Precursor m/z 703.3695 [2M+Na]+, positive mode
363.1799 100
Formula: C19H24N4O2
Instrument: Bruker timsTOF Pro 2
Collision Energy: 40 eV
Ccs: 268.7
